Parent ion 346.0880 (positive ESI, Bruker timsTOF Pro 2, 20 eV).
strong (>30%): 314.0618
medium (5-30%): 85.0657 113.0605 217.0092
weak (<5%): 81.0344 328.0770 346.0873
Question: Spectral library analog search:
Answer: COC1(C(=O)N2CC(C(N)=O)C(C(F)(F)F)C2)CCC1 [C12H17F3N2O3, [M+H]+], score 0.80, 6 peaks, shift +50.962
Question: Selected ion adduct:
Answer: [M+H]+
Question: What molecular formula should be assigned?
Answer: C15H20ClNO4S
Question: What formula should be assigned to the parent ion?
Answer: C15H21ClNO4S+
Question: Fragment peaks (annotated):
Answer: 314.0618 C14H17ClNO3S+, 217.0092 C9H10ClO2S+, 113.0605 C6H9O2+, 85.0657 C5H9O+
Question: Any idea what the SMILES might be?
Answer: c1(S(=O)(=O)CC)cc(Cl)cc(CNC(=O)C2(OC)CCC2)c1
Question: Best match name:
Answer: N-{[3-chloro-5-(ethanesulfonyl)phenyl]methyl}-1-methoxycyclobutane-1-carboxamide
